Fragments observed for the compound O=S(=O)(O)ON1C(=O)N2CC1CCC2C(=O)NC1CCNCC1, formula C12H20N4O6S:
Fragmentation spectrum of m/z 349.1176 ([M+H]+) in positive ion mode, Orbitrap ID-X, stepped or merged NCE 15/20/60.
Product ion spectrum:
42.0338:2[C2H4N+] 55.0541:11[C4H7+] 56.0493:20[C3H6N+] 67.0540:3[C5H7+] 68.0493:4[C4H6N+] 80.0492:3[C5H6N+] 82.0649:4[C5H8N+] 84.0805:67[C5H10N+] 97.0758:2[C5H9N2+] 141.0658:13[C6H9N2O2+] 186.0875:4[C7H12N3O3+] 252.1347:3[C12H18N3O3+] 269.1610:100[C12H21N4O3+] 349.1177:3[C12H21N4O6S+]
